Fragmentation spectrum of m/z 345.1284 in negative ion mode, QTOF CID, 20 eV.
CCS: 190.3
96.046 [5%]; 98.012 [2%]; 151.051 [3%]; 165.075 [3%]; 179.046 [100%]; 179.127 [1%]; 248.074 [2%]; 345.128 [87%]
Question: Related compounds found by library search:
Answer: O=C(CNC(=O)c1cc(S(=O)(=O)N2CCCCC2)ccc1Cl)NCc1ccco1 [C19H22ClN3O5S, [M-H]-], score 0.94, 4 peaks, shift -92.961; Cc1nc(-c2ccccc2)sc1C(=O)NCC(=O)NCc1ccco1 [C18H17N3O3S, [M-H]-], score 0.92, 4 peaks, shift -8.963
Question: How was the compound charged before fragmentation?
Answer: [M-H]-
Question: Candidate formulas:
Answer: C13H25F2O6P (0.0 ppm), C18H22N2O3S (+1.6 ppm), C14H24ClN4O2P (+9.1 ppm); 79 CHNOPSFCl formulas within 10 ppm
Question: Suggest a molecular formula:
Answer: C18H22N2O3S
Question: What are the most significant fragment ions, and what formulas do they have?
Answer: 179.046 C8H7N2O3-; 165.075 C10H13S-; 151.051 C7H7N2O2-; 96.046 C5H6NO-
Question: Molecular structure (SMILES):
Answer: O=C(CNC(=O)c1cc2c(s1)CCCCCC2)NCc1ccco1
